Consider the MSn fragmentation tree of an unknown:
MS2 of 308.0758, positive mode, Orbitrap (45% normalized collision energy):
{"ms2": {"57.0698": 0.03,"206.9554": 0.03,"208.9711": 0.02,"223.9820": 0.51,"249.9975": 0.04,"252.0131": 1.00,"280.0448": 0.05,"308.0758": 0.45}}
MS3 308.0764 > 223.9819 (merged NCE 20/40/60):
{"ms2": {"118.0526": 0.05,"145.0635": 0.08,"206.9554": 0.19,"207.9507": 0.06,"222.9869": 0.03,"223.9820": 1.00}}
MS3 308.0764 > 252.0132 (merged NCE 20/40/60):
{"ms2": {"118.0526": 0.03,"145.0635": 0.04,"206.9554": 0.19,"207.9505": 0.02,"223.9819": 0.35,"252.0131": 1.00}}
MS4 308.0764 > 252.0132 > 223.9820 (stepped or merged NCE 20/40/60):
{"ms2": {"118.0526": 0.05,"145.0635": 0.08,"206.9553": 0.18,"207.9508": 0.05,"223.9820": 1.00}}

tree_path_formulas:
C14H19BrN3+ -(C6H12)-> C8H7BrN3+
C14H19BrN3+ -(C4H8)-> C10H11BrN3+ -(C2H4)-> C8H7BrN3+
1. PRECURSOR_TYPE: [M+H]+
2. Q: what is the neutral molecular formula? C14H18BrN3
3. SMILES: CCCCN(CC)c1ncnc2ccc(Br)cc12
